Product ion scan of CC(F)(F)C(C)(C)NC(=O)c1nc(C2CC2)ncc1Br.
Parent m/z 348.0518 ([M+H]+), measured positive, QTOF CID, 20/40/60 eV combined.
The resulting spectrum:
[87.061,8] (C5H8F+)
[118.053,18] (C7H6N2+)
[196.971,82] (C7H6BrN2+)
[223.982,46] (C8H7BrN3+)
[224.975,8]
[241.993,14] (C8H9BrN3O+)
[328.046,15] (C13H16BrFN3O+)
[348.053,100] (C13H17BrF2N3O+)
